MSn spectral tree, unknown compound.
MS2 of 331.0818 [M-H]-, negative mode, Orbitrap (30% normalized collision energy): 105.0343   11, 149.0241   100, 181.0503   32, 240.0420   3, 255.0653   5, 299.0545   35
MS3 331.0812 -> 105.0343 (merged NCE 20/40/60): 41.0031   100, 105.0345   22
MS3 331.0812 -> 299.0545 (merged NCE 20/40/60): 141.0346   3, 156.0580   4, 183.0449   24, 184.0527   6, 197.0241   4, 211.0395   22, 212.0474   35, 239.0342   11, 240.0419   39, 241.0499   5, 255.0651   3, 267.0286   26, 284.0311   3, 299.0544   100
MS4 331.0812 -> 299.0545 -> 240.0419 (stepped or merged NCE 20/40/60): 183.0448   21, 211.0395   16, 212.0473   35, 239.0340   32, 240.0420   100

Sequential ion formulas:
C17H15O7- -(C10H10O6)-> C7H5O-
C17H15O7- -(CH4O)-> C16H11O6- -(C2H3O2)-> C14H8O4-
FORMULA	C17H16O7
SMILES	c1c(C)cc(O)c(C(=O)c2c(OC)cc(O)cc2C(=O)OC)c1O
NAME	Sulochrin
